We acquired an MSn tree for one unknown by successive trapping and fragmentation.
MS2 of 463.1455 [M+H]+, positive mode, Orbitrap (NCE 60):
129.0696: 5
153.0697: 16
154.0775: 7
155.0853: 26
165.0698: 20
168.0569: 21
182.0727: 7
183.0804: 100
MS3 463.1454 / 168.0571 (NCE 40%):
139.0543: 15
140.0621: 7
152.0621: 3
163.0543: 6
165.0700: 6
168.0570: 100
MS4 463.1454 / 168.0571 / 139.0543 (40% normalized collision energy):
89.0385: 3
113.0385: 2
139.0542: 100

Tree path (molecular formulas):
C21H21F6N2O3+, minus C9H13F6N2O2 gives C12H8O+, minus CHO gives C11H7+
formula	C21H20F6N2O3
class	Benzenoids > Benzene and substituted derivatives > Diphenylethers
smiles	O=C(OC(C(F)(F)F)C(F)(F)F)N1CCN(Cc2cccc(Oc3ccccc3)c2)CC1
